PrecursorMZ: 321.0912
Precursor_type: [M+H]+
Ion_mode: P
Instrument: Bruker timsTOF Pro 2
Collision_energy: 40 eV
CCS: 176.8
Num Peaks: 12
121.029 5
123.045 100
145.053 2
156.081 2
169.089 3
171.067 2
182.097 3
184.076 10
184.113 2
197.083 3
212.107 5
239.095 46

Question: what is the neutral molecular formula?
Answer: C15H16N2O4S
Question: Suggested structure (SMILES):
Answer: CCc1ccc(C(=O)N2CCc3ccc(S(N)(=O)=O)cc32)o1
